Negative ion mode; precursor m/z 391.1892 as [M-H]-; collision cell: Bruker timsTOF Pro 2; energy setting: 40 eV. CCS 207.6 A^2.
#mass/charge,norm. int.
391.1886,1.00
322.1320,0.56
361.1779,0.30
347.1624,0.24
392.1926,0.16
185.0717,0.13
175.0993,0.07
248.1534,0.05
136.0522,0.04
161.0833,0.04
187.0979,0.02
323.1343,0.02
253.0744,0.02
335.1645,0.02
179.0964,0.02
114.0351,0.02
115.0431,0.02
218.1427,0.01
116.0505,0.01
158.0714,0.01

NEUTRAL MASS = 392.1961
PRECURSOR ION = C21H23N6O2-
FRAGMENTS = 361.1779 C20H21N6O-; 347.1624 C19H19N6O-; 322.1320 C17H16N5O2-; 248.1534 C12H18N5O-; 185.0717 C11H9N2O-; 175.0993 C9H11N4-; 161.0833 C8H9N4-; 136.0522 C6H6N3O-
NEUTRAL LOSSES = CH2O (formaldehyde) to 361.1779
FORMULA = C21H24N6O2
RDBE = 13
SMILES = O=C(c1ccc2cc[nH]c2c1)N1CCN(c2cc(N3CCOCC3)ncn2)CC1
